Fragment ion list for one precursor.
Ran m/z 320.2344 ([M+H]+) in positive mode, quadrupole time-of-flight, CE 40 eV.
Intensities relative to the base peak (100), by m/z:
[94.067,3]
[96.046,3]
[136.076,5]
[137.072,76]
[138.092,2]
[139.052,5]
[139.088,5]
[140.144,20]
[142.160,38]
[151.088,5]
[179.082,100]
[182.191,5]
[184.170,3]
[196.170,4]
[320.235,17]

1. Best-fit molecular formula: C18H29N3O2
2. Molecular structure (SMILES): Cc1nc(=O)[nH]c(C)c1CCC(=O)N1CCC(C(C)(C)C)CC1
